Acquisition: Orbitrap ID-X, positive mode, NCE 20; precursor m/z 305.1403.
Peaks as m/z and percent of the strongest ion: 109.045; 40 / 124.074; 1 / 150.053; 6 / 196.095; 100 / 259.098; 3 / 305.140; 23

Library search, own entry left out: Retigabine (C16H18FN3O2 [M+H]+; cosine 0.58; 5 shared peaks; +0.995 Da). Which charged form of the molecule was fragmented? [M+H]+. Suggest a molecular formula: C15H17FN4O2. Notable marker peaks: 109.045 = fluorobenzyl. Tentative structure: CCOC(=O)Nc1ccc(NCc2ccc(F)cc2)nc1N. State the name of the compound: Flupirtine.
